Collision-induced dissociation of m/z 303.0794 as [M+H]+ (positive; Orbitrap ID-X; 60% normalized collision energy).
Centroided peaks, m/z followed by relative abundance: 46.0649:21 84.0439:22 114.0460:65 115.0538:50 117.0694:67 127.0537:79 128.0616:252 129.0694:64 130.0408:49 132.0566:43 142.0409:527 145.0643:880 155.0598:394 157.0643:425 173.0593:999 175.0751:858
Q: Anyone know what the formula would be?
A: C15H14N2O3S
Q: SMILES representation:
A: COc1ccc(S(=O)(=O)n2cnc(C)c2)c2ccccc12
